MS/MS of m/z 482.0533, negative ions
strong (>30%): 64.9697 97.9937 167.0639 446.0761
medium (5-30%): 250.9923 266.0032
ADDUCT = [M+Cl]-
NEUTRAL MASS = 447.0842
FORMULA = C21H22ClN3O2S2
FRAGMENTS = 446.0761 C21H21ClN3O2S2-, 64.9697 HO2S-
GROUPS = sulfonamide, benzene ring, piperidine, thiazole, aryl chloride
SMILES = O=S(=O)(NCC1CCCN(c2nccs2)C1)c1cccc(-c2ccc(Cl)cc2)c1
INSTRUMENT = Orbitrap ID-X
COLLISION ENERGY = NCE 15/20/60 merged
